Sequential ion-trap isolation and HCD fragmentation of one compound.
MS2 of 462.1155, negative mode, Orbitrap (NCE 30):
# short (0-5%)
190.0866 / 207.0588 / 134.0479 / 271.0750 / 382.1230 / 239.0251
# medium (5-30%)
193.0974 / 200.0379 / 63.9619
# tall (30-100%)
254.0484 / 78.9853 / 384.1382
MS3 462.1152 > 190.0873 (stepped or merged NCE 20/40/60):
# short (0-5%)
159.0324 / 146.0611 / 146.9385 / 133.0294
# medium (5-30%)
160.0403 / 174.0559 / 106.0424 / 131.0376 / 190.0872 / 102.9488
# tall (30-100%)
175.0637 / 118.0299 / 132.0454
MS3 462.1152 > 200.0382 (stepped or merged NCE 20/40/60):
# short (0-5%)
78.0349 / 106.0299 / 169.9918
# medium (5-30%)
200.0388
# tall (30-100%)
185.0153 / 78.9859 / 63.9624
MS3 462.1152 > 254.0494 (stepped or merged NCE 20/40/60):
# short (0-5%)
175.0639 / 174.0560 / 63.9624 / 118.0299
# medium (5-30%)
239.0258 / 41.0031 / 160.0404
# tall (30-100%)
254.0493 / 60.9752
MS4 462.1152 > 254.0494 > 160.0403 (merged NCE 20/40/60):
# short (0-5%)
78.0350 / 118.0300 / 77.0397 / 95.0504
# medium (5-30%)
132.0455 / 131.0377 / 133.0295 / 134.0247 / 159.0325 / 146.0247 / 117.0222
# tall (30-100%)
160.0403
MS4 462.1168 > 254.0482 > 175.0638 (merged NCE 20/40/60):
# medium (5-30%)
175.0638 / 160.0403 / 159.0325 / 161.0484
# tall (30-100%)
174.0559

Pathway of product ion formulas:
C21H24N3O5S2- -(C13H14N2O2S)-> C8H10NO3S-
C21H24N3O5S2- -(C10H12N2OS)-> C11H12NO4S- -(C2H6O2S)-> C9H6NO2-
C21H24N3O5S2- -(C10H12N2OS)-> C11H12NO4S- -(CH3O2S)-> C10H9NO2-
1. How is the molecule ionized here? [M-H]-
2. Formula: C21H25N3O5S2
3. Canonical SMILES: COc1ccc(N(C(C)C(=O)NN=Cc2ccc(OC3CSC3)cc2)S(C)(=O)=O)cc1
